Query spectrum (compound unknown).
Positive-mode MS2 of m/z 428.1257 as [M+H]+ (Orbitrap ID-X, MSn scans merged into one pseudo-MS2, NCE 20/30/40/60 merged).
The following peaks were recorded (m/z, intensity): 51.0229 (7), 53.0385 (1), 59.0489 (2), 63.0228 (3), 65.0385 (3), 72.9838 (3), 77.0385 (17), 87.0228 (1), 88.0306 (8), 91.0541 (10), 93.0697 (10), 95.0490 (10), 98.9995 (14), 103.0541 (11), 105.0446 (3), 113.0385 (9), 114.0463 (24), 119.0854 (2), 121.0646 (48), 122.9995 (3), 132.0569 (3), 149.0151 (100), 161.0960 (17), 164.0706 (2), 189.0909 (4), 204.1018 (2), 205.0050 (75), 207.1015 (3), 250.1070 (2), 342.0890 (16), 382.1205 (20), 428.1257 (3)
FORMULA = C23H22ClNO5
GROUPS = carboxylic acid; amide; benzene ring; furan; aryl chloride
SMILES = CC(C)(Oc1ccc(CCNC(=O)c2ccc(-c3ccc(Cl)cc3)o2)cc1)C(=O)O
